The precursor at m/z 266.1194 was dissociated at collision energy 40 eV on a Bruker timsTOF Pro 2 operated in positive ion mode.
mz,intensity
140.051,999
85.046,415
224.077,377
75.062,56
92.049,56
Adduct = [M+H-CH3OH]+
Neutral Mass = 297.1376
Candidate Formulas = C15H20FNO4 (+2.4 ppm), C11H19N7OS (+3.9 ppm), C15H23NO3S (-5.1 ppm), C16H21F2NS (+6.9 ppm), C8H17F2N7O3 (+7.6 ppm); 25 CHNOPSFCl formulas within 10 ppm
Formula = C15H20FNO4
Rdbe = 6
Smiles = c1c(N(C(=O)CCC(=O)OC)C(C)C)ccc(OC)c1F
